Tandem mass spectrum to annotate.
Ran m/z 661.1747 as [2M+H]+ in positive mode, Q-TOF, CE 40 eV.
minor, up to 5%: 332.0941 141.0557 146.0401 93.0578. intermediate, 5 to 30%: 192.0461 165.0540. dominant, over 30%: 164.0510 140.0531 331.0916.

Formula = C17H15FN2O2S
Smiles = CSc1ccccc1NC(=O)C1CC(=O)Nc2cc(F)ccc21
